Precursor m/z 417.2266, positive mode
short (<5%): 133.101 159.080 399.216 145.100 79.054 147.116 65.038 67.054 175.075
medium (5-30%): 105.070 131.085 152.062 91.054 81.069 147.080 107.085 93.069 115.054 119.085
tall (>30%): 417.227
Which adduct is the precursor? [M+H]+
Which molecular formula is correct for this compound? C24H32O6
What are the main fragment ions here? 147.080 C10H11O+, 131.085 C10H11+, 115.054 C9H7+, 107.085 C8H11+, 105.070 C8H9+, 93.069 C7H9+, 91.054 C7H7+, 81.069 C6H9+
Metabolite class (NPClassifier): Terpenoids > Steroids
Structure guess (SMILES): CC12CCC(O)CC1CCC1C2C(=O)C(O)C2(C)C(c3ccc(=O)oc3)CCC12O
Organisms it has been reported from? Bufo gargarizans, Bufo bufo
Instrument: Orbitrap ID-X, MSn scans merged into one pseudo-MS2
Which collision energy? merged NCE 20/40/60
